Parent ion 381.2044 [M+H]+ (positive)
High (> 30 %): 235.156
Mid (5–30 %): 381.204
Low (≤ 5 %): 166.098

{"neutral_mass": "380.1961", "formula": "C20H24N6O2", "fragments": "235.156 C12H19N4O+", "groups": "tertiary amine; benzene ring; piperazine; pyrimidine", "smiles": "CCOc1ccnc(N2CCN(C(C)c3nc4ccccc4c(=O)[nH]3)CC2)n1", "name": "2-{1-[4-(4-ethoxypyrimidin-2-yl)piperazin-1-yl]ethyl}-3,4-dihydroquinazolin-4-one", "instrument": "Bruker timsTOF Pro 2", "collision_energy": "20 eV", "ccs": "197.7"}
